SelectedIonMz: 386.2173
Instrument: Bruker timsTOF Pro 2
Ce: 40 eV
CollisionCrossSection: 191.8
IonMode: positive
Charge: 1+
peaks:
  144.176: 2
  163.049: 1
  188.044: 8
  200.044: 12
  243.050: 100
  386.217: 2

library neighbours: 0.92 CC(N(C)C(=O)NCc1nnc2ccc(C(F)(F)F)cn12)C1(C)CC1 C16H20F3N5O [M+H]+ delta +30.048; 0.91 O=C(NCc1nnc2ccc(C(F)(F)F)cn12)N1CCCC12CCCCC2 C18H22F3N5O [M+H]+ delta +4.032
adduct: [M+H]+
formula: C18H26F3N5O
precursor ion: C18H27F3N5O+
groups: urea; pyridine; trifluoromethyl
smiles: CC(C)CN(CC(C)(C)C)C(=O)NCc1nnc2ccc(C(F)(F)F)cn12
